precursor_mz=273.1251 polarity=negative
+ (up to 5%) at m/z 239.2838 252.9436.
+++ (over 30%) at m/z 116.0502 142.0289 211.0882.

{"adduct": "[M-H]-", "formula": "C15H18N2O3", "fragments": "211.0882 C13H11N2O-, 142.0289 C9H4NO-, 116.0502 C8H6N-", "smiles": "COC1CC(CO)N(C(=O)Cc2ccc(C#N)cc2)C1", "instrument": "Bruker timsTOF Pro 2", "collision_energy": "40 eV", "ccs": "177.2"}
